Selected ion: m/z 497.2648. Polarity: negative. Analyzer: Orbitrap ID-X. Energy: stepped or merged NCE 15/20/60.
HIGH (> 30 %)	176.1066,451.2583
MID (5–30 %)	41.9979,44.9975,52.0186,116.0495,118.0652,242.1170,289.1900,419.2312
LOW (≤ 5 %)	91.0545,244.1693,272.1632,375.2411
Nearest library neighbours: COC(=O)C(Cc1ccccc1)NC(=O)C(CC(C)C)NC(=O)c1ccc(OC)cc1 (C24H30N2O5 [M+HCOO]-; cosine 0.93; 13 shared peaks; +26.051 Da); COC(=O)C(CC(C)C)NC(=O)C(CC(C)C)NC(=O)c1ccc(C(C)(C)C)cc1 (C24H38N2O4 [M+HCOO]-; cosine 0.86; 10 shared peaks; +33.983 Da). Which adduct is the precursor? [M+HCOO]-. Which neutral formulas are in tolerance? C22H37ClN6O2 (-0.1 ppm), C27H36N2O4 (-2.0 ppm), C21H42Cl2N4O2 (-4.2 ppm), C30H38ClF (+4.4 ppm), C22H39ClF6 (+4.8 ppm); 45 CHNOPSFCl formulas within 5 ppm. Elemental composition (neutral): C27H36N2O4. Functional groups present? ester; amide; methoxy; benzene ring. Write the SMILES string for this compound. COC(=O)C(Cc1ccccc1)NC(=O)C(CC(C)C)NC(=O)c1ccc(C(C)(C)C)cc1.
